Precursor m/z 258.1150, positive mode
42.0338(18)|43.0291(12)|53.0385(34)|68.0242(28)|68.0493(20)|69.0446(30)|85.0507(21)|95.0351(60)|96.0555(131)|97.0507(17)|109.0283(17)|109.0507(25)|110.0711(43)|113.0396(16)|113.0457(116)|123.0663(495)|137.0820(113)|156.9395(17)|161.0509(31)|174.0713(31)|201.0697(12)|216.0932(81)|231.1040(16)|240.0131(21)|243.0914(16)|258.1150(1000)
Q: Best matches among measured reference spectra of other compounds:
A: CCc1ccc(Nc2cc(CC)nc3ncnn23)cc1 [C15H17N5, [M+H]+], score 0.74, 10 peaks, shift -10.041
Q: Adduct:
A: [M+H]+
Q: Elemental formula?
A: C13H12FN5
Q: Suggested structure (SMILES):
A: CCc1cc(Nc2ccc(F)cc2)n2ncnc2n1
Q: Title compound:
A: 5-ethyl-N-(4-fluorophenyl)-[1,2,4]triazolo[1,5-a]pyrimidin-7-amine
Q: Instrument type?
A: Orbitrap ID-X, MSn scans merged into one pseudo-MS2
Q: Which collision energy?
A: NCE 20/30/40/45/60 merged
